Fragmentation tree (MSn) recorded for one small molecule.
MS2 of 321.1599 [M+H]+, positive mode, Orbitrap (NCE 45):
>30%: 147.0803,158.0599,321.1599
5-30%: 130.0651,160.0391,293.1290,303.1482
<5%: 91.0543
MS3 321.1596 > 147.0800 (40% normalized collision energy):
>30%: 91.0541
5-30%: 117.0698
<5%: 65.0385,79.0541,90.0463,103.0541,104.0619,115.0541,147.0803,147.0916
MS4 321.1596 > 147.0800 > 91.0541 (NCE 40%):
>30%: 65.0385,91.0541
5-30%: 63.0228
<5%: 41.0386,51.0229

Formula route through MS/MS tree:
C20H21N2O2+ -(C10H10N2O)-> C10H11O+ -(C3H4O)-> C7H7+
Formula: C20H20N2O2
Smiles: CCCc1ccc(C(=O)NCc2ccc(-c3ccoc3)nc2)cc1
